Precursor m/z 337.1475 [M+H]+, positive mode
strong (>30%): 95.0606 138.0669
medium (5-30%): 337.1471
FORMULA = C16H18F2N4O2
SMILES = c1cc(F)c(F)cc1C1CN(C(=O)NCc2nccn2C)CCO1
INSTRUMENT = Bruker timsTOF Pro 2
COLLISION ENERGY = stepped 20/40/60 eV
CCS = 175.8
